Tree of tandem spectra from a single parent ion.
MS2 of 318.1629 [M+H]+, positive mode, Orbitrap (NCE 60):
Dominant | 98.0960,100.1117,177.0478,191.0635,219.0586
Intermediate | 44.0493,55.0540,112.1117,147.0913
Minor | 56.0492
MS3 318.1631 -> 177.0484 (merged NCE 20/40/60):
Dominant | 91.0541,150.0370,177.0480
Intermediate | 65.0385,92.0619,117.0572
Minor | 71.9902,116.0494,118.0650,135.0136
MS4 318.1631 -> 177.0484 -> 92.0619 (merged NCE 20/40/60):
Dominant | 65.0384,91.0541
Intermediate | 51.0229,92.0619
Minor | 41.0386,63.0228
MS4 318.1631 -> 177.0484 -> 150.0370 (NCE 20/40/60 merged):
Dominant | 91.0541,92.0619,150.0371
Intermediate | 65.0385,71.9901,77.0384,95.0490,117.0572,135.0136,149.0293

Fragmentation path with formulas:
C17H24N3OS+ -(C8H15NO)-> C9H9N2S+ -(CHN)-> C8H8NS+
FORMULA	C17H23N3OS
SMILES	Cc1cc2nc(SCC(=O)N3CCCCCC3)[nH]c2cc1C
